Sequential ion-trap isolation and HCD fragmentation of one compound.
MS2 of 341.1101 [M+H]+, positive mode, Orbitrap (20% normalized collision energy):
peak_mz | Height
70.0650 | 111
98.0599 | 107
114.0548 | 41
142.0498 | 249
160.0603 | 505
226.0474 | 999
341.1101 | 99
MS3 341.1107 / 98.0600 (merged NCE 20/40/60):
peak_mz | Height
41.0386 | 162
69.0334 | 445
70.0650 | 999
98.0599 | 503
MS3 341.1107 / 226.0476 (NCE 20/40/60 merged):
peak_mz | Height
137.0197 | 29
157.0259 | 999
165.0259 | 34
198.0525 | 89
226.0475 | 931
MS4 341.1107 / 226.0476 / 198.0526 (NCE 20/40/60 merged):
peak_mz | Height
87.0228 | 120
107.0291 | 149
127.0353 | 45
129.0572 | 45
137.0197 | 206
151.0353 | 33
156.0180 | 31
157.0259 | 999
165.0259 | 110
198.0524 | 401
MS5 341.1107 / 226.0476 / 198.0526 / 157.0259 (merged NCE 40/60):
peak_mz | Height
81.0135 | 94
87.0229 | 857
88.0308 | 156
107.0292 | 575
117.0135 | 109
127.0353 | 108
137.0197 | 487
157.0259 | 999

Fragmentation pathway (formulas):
C16H16F3N2O3+, minus C11H8F3NO2 gives C5H8NO+
C16H16F3N2O3+, minus C5H9NO2 gives C11H7F3NO+, minus CO gives C10H7F3N+, minus C2H3N gives C8H4F3+
Q: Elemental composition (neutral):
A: C16H15F3N2O3
Q: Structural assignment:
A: Cn1c(C(=O)N2CCC(C(=O)O)C2)cc2cc(C(F)(F)F)ccc21
